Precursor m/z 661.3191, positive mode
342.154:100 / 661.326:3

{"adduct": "[2M+Na]+", "formula": "C15H21N5O3", "fragments": "342.154 C15H21N5NaO3+", "instrument": "Bruker timsTOF Pro 2", "collision_energy": "20 eV", "ccs": "259.8"}
